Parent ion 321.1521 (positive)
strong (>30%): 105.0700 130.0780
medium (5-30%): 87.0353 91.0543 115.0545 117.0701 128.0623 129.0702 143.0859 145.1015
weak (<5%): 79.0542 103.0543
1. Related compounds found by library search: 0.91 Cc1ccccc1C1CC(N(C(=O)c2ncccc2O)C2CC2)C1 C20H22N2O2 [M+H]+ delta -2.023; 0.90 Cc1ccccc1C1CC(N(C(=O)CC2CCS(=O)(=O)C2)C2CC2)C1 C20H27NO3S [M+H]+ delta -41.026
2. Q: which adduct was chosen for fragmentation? [M+H]+
3. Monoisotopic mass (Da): 320.1449
4. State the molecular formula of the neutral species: C16H18F2N4O
5. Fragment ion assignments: 145.1015 C11H13+; 143.0859 C11H11+; 105.0700 C8H9+
6. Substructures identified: urea, benzene ring, pyrazole
7. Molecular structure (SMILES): Cc1ccccc1CC1CN(C(=O)Nc2cnn(C(F)F)c2)C1
8. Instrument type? Orbitrap ID-X
9. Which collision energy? NCE 60
